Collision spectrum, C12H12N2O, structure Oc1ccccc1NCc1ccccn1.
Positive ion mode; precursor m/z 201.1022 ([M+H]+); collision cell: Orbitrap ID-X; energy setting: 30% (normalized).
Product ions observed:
109.0519	100 C6H7NO+,
93.0570	98 C6H7N+,
201.1024	53 C12H13N2O+,
110.0598	20 C6H8NO+,
94.0649	13 C6H8N+,
184.0758	4 C12H10NO+,
80.0492	3 C5H6N+,
156.0806	3,
92.0493	2 C6H6N+
